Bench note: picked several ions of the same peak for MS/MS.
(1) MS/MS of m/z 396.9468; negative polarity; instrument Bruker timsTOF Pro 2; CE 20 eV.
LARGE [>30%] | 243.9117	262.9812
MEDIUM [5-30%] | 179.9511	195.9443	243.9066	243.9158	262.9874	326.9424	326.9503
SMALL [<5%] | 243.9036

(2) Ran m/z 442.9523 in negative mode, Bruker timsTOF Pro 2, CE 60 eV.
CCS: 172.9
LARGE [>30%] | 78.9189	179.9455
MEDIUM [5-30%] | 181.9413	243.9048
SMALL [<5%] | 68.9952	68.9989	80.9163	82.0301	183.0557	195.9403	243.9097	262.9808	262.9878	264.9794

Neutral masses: 397.9541 from 396.9468 as [M-H]-; 397.9541 from 442.9523 as [M+HCOO]-.
Neutral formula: C12H10BrF3N2O3S. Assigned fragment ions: from the [M-H]- precursor, 326.9424 C9H7BrF3N2OS-, 243.9066 C7H3BrNO2S-. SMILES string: c1c(Br)cc(S(=O)(=O)N2CCC(O)(C(F)(F)F)C2)cc1C#N.
